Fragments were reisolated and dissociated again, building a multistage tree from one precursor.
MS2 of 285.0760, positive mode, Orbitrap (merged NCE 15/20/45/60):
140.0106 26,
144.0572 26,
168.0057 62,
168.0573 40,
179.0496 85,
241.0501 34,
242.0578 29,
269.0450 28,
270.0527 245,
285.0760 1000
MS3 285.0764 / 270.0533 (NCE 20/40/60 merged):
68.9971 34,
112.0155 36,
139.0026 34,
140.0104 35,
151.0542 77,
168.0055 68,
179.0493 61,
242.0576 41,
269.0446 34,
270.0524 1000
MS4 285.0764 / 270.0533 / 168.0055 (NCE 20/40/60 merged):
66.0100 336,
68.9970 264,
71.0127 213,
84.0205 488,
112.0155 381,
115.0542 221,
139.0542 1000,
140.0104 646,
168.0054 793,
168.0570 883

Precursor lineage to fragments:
C16H13O5+, minus CH3 gives C15H10O5+
1. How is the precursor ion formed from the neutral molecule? [M+H]+
2. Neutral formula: C16H12O5
3. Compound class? Phenylpropanoids and polyketides > Flavonoids > O-methylated flavonoids
4. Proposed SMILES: COc1c(O)cc(O)c2c(=O)cc(-c3ccccc3)oc12
5. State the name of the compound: Wogonin
6. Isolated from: Scutellaria baicalensis, Scutellaria indica and others
